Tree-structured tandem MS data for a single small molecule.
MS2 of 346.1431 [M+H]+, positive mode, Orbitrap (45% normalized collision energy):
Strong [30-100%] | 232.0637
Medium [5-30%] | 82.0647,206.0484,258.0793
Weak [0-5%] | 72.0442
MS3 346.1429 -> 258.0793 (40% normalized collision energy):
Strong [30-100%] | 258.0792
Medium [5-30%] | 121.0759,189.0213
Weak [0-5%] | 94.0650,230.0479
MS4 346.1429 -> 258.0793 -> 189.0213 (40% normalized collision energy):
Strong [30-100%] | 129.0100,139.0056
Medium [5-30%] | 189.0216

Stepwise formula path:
C17H21ClN5O+ -(C3H8N2O)-> C14H13ClN3+ -(C4H7N)-> C10H6ClN2+
formula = C17H20ClN5O
smiles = CNC(=O)CN1CCN(c2ccc(-c3ccccc3Cl)nn2)CC1
